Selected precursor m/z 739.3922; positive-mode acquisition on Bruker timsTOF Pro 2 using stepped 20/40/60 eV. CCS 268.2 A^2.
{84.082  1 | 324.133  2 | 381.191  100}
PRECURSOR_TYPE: [2M+Na]+
Empirical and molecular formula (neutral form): C19H26N4O3
Elucidated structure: COc1ccc(CC(=O)N2CCCCC2c2nnc(CN(C)C)o2)cc1
